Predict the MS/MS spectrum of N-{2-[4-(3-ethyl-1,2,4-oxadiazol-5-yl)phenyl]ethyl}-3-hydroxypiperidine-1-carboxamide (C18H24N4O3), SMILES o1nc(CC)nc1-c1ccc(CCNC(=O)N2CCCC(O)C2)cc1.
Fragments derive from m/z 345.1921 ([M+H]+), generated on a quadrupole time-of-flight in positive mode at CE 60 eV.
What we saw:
84.0819 (999, C5H10N+), 103.0551 (304, C8H7+), 131.0495 (209, C9H7O+), 102.0927 (141, C5H12NO+), 104.0628 (86, C8H8+), 77.0409 (79, C6H5+), 91.0561 (43, C7H7+), 119.0514 (22)
